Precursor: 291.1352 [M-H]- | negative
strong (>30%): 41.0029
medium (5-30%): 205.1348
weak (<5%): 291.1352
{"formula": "C15H20N2O4", "smiles": "C1CC(c2cc(C(=O)O)on2)CCN1C(=O)C1(CC)CC1", "instrument": "Orbitrap ID-X", "collision_energy": "stepped or merged NCE 15/20/60"}
